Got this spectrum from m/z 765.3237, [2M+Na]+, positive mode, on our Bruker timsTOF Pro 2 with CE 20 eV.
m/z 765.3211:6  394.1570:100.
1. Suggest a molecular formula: C20H25N3O2S
2. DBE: 10
